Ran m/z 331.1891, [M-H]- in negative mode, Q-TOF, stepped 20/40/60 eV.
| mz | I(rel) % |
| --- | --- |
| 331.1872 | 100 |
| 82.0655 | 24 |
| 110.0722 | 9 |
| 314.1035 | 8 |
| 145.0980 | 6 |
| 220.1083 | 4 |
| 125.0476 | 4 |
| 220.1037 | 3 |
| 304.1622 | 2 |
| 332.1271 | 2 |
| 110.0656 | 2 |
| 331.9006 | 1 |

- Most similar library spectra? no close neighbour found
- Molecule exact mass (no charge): 332.1961
- Formula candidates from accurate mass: C16H24N6O2 (+0.9 ppm), C13H25FN6O3 (-2.5 ppm), C11H25ClN10 (+3.5 ppm); 26 CHNOPSFCl formulas within 10 ppm
- Molecular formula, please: C16H24N6O2
- Contained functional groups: amide; pyrazole
- SMILES: CCn1nnc(C)c1C(=O)NCC1CCCOC1c1cnn(C)c1
- Which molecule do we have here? 1-ethyl-4-methyl-N-{[(2R,3S)-2-(1-methyl-1H-pyrazol-4-yl)oxan-3-yl]methyl}-1H-1,2,3-triazole-5-carboxamide
